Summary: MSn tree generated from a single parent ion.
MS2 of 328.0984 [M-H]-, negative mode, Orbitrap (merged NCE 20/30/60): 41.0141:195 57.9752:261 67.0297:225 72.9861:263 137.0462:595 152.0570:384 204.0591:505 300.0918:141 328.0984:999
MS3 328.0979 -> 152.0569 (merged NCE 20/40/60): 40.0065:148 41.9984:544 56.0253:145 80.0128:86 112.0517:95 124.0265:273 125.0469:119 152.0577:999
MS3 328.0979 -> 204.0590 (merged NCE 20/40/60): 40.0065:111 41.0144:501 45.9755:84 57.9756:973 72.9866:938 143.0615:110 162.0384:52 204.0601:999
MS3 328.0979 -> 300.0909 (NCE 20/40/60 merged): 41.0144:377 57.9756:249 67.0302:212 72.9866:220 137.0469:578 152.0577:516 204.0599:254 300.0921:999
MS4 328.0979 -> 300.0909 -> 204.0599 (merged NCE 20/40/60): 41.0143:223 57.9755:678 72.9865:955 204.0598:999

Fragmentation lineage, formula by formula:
C14H14N7OS- -(C4H4N4O)-> C10H10N3S-
C14H14N7OS- -(N2)-> C14H14N5OS- -(C4H4N2O)-> C10H10N3S-
Which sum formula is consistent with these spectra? C14H15N7OS
Compound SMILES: CC(C(=O)Nc1nnc(CCc2ccccc2)s1)n1cnnn1
